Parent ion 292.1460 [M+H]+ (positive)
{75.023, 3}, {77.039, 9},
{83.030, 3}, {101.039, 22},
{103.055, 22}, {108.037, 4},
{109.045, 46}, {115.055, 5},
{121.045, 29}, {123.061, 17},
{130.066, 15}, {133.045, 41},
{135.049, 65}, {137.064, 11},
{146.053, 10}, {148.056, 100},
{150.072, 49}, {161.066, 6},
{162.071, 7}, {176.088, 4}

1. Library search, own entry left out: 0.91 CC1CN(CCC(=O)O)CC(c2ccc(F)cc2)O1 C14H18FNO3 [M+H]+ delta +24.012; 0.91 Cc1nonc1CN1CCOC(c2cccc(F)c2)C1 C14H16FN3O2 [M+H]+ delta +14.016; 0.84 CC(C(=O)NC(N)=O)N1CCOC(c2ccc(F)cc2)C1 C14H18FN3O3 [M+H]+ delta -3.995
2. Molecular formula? C15H18FN3O2
3. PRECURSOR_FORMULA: C15H19FN3O2+
4. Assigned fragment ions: 150.072 C9H9FN+, 148.056 C9H7FN+, 135.049 C8H6FN+, 133.045 C9H6F+, 121.045 C8H6F+, 109.045 C7H6F+, 103.055 C8H7+, 101.039 C8H5+
5. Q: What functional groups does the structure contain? tertiary amine; benzene ring; morpholine; aryl fluoride
6. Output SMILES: Cc1nonc1CN1CC(C)OC(c2ccc(F)cc2)C1
7. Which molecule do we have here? 2-(4-fluorophenyl)-6-methyl-4-[(4-methyl-1,2,5-oxadiazol-3-yl)methyl]morpholine
8. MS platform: Bruker timsTOF Pro 2
9. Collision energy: 60 eV
10. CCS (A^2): 170.7
